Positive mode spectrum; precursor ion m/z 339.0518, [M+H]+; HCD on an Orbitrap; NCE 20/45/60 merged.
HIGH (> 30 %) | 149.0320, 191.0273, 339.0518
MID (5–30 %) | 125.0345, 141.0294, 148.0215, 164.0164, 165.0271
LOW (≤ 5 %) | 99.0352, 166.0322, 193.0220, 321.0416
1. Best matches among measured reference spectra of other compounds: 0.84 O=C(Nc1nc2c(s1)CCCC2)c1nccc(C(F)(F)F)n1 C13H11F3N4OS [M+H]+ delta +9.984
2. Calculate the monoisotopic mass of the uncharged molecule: 338.0449
3. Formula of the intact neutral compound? C14H9F3N4OS
4. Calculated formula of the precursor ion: C14H10F3N4OS+
5. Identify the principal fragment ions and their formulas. 321.0416 C14H8F3N4S+; 191.0273 C9H7N2OS+; 149.0320 C5H4F3N2+; 148.0215 C8H6NS+
6. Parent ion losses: H2O (water) to 321.0416
7. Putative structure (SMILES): Cc1cccc2sc(NC(=O)c3nccc(C(F)(F)F)n3)nc12
8. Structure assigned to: N-(4-methyl-1,3-benzothiazol-2-yl)-4-(trifluoromethyl)pyrimidine-2-carboxamide
